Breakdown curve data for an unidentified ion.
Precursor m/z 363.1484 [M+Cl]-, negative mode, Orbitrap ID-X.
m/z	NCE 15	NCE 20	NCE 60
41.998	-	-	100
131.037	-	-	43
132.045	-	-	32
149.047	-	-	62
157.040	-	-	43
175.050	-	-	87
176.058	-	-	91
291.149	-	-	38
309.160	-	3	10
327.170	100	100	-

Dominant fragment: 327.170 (C19H23N2O3-) at low energy, 41.998 (CNO-) at high energy.
Q: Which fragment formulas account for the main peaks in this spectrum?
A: 327.170 C19H23N2O3-; 291.149 C19H19N2O-; 176.058 C9H8N2O2-; 175.050 C9H7N2O2-; 157.040 C9H5N2O-; 132.045 C8H6NO-; 41.998 CNO-
Q: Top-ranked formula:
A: C19H24N2O3
Q: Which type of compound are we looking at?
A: Benzenoids > Benzene and substituted derivatives > Benzoic acids and derivatives
Q: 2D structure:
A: CC(CCc1ccccc1)NCC(O)c1ccc(O)c(C(N)=O)c1
Q: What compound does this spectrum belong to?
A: labetalol
